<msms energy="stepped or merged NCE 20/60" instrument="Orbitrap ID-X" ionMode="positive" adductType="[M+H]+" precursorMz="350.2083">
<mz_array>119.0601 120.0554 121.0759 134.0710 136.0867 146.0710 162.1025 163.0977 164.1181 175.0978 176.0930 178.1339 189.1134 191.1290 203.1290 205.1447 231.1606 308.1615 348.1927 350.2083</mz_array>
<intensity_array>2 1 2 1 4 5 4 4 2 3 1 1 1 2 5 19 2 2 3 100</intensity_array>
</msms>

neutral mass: 349.2015
precursor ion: C19H24N7+
fragments: 205.1447 C11H17N4+, 203.1290 C11H15N4+, 163.0977 C8H11N4+, 162.1025 C9H12N3+, 146.0710 C8H8N3+, 136.0867 C7H10N3+
formula: C19H23N7
rdbe: 12
groups: aniline nitrogen, nitrile, pyridine, piperazine, pyrrolidine, pyrimidine
smiles: C1CN(c2cnccc2C#N)CCN1c1cc(C)nc(N2CCCC2)n1
